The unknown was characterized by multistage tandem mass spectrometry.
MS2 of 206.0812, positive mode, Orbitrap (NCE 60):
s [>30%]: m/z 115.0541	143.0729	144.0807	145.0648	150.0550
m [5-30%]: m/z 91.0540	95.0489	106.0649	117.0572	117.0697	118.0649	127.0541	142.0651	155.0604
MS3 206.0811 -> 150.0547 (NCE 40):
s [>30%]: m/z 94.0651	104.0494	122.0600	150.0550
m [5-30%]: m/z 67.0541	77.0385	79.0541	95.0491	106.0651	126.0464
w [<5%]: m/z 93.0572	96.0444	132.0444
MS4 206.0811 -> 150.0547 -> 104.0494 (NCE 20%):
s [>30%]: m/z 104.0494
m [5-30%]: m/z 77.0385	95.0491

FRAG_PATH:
C11H12NO3+ -(C3H4O)-> C8H8NO2+ -(CH2O2)-> C7H6N+
Adduct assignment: [M+H]+
Give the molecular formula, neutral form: C11H11NO3
Suggested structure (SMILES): O=C1CCCc2cc(C(=O)O)ccc2N1
